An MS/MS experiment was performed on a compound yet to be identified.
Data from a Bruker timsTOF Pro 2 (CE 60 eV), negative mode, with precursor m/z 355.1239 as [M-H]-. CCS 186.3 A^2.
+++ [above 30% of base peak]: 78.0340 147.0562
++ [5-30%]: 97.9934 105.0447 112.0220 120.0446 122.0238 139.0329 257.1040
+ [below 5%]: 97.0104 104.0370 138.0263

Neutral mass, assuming [M-H]-: 355.1239 + 1.0073 = 356.1312 Da.
Of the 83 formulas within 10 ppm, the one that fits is C18H20N4O2S (+1.3 ppm, RDBE 11).
Interpretation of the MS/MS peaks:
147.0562 C8H7N2O-, loss of C10H12N2OS
139.0329 C6H7N2S-, loss of C12H12N2O2
120.0446 C7H6NO-, loss of C11H13N3OS
112.0220 C5H6NS-, loss of C13H13N3O2
105.0447 C6H5N2-, loss of C12H14N2O2S
97.9934 C3H2N2S-, loss of C15H17N2O2
78.0340 C5H4N-, loss of C13H15N3O2S
Fragmentation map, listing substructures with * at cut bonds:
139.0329 *Nc1nc(C2CC2)cs1
97.9934 *Nc1nc(*)cs1
78.0340 *c1ccncc1
Compound: C(=O)(Nc1nc(C2CC2)cs1)C1CCCN(C(=O)c2ccncc2)C1; Formula: C18H20N4O2S
